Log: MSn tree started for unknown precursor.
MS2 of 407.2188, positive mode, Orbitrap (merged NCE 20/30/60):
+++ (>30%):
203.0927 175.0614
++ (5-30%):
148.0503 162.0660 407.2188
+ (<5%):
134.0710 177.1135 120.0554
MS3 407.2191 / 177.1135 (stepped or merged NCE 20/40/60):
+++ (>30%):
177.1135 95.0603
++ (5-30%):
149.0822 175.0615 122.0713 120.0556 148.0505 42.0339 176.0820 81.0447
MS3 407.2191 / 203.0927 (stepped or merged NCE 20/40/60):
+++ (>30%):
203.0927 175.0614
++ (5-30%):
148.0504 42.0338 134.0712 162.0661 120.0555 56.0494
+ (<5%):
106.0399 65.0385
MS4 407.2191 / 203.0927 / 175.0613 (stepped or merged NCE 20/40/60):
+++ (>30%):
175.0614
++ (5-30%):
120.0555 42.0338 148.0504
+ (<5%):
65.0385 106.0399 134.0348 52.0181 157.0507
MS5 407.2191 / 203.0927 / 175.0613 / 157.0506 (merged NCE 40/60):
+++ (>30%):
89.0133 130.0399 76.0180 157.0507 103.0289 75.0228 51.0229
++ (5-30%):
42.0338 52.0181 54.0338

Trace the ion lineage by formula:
C22H27N6O2+, minus C13H14N2O2 gives C9H13N4+
C22H27N6O2+, minus C12H16N2O gives C10H11N4O+, minus C2H4 gives C8H7N4O+, minus H2O gives C8H5N4+
adduct	[M+H]+
formula	C22H26N6O2
smiles	CCn1cc(-c2nn(C)cc2C(=O)NC2CCCN(c3ccc(C)cc3)C2=O)cn1
